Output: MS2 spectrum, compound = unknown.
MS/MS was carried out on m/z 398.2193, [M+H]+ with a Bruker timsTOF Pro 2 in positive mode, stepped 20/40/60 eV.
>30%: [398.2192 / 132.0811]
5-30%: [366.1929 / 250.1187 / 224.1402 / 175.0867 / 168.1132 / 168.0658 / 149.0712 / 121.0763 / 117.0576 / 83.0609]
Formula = C21H27N5O3
Groups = amide; lactam; methoxy; pyridine; imidazole
Smiles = COCCN1C(=O)CC(C(=O)NCC2(c3ccccn3)CC2)C1c1nccn1C
